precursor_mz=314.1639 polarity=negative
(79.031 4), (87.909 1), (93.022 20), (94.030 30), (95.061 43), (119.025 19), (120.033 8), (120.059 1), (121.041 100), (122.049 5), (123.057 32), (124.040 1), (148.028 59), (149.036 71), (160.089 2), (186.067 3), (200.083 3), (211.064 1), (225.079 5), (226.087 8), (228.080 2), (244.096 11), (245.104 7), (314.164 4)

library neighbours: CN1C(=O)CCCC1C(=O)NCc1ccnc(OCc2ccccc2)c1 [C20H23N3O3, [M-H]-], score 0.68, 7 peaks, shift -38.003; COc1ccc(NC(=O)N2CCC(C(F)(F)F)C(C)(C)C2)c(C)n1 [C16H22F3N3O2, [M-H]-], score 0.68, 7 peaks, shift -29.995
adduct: [M-H]-
formula: C16H21N5O2
fragments: 245.104 C12H13N4O2-, 244.096 C12H12N4O2-, 149.036 C7H5N2O2-, 123.057 C6H7N2O-, 121.041 C6H5N2O-, 119.025 C6H3N2O-, 95.061 C5H7N2-, 94.030 C5H4NO-
smiles: Cc1n[nH]c(C(=O)NCc2cc(OC3CCNC3)ccn2)c1C
instrument: Bruker timsTOF Pro 2
collision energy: 40 eV
ccs: 172.0
